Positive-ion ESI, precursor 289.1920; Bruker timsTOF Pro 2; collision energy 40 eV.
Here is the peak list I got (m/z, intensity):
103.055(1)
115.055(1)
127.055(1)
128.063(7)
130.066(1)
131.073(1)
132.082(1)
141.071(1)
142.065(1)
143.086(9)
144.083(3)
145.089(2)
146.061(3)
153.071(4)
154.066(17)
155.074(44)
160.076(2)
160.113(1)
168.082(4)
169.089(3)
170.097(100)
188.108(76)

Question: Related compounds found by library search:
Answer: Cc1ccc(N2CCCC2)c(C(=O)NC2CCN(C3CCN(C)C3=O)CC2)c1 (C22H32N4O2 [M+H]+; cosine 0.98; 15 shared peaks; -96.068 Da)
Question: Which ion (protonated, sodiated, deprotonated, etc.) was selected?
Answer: [M+H]+
Question: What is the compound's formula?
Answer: C17H24N2O2
Question: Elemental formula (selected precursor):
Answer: C17H25N2O2+
Question: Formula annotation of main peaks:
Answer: 188.108 C12H14NO+; 170.097 C12H12N+; 155.074 C11H9N+; 154.066 C11H8N+; 143.086 C11H11+
Question: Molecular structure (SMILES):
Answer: C1(OCC)CN(C(=O)c2cc(C)ccc2N2CCCC2)C1
